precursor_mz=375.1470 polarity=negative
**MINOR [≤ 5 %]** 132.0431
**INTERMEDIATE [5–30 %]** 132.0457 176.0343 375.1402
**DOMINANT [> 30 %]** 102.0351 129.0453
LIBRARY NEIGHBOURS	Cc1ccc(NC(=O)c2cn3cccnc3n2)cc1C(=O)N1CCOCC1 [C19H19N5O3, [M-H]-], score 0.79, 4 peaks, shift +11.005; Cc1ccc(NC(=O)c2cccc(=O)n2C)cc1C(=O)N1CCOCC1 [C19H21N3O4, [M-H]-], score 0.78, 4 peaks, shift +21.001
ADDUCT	[M-H]-
CANDIDATE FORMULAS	C21H20N4O3 (+2.0 ppm), C13H21F5N4O3 (+2.4 ppm), C14H28F3N2O2PS (-4.9 ppm); 102 CHNOPSFCl formulas within 10 ppm
FORMULA	C21H20N4O3
SMILES	Cc1ccc(NC(=O)c2cnc3ccccc3n2)cc1C(=O)N1CCOCC1
INSTRUMENT	Bruker timsTOF Pro 2
COLLISION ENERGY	40 eV
CCS	197.3
